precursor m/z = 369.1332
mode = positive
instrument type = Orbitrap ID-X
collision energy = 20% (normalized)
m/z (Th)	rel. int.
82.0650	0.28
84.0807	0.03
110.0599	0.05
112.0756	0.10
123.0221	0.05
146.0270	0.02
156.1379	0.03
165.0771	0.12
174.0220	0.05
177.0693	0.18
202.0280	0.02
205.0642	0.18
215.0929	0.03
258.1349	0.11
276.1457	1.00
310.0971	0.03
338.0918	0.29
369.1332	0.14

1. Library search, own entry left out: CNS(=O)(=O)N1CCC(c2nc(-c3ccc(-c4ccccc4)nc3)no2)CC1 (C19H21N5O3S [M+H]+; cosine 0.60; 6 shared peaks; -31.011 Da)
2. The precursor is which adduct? [M+H]+
3. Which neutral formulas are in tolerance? C17H24F4S2 (+1.0 ppm), C14H20N6O4S (-2.0 ppm), C15H26Cl2N2O4 (-2.8 ppm), C22H21FO2S (+3.5 ppm); 56 CHNOPSFCl formulas within 5 ppm
4. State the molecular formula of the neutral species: C14H20N6O4S
5. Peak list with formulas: 338.0918 C13H16N5O4S+, 276.1457 C13H18N5O2+, 177.0693 C6H13N2O2S+, 165.0771 C7H9N4O+, 82.0650 C5H8N+
6. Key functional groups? sulfonamide; piperidine
7. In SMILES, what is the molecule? CCOc1cnc(-c2noc(C3CCN(S(=O)(=O)NC)CC3)n2)cn1
